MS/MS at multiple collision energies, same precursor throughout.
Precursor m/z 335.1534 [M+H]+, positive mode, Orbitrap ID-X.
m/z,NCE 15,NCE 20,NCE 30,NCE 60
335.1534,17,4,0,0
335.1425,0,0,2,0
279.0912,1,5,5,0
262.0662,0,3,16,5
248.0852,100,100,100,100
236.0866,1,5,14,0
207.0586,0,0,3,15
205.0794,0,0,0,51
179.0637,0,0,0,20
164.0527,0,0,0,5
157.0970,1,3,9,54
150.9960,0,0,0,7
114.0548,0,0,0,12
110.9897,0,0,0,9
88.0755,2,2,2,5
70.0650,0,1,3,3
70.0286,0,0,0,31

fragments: 248.0852 C12H14N3OS+; 236.0866 C11H14N3OS+; 205.0794 C11H13N2S+; 179.0637 C9H11N2S+; 157.0970 C7H13N2O2+; 114.0548 C5H8NO2+; 70.0286 C3H4NO+
formula: C16H22N4O2S
smiles: Cc1nn(CCNC(=O)N2CCOCC2)c(C)c1-c1ccsc1
